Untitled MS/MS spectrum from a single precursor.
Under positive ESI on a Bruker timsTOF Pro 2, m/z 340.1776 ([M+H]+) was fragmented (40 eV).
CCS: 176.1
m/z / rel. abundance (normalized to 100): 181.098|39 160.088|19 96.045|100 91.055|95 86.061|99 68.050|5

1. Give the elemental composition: C18H21N5O2
2. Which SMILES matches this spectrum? Cc1oncc1CN1CCOCC1c1ncnn1Cc1ccccc1
